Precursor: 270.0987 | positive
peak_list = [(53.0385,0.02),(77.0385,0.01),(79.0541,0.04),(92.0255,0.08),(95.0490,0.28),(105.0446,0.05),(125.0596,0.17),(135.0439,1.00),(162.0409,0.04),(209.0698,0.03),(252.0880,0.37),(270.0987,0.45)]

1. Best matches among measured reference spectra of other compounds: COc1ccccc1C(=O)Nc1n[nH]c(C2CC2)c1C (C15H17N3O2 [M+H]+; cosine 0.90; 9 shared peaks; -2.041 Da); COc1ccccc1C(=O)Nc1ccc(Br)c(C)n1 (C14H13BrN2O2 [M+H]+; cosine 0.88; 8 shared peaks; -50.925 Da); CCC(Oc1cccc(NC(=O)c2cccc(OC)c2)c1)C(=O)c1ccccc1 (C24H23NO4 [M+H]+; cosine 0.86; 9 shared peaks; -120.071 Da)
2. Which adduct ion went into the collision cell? [M+H]+
3. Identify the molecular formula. C13H11N5O2
4. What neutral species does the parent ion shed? H2O (water) to 252.0880
5. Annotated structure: COc1ccc(C(=O)Nc2nc3ncccn3n2)cc1
6. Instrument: Orbitrap ID-X
7. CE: merged NCE 20/30/60
